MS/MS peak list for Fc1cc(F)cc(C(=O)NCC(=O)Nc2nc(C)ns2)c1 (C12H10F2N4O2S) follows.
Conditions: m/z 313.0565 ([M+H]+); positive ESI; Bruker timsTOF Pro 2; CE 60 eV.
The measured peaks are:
* 74.0058 -> 4
* 75.0013 -> 14
* 89.0167 -> 43
* 113.0203 -> 100 C6H3F2+
* 116.0279 -> 45 C3H6N3S+
* 141.0152 -> 82 C7H3F2O+
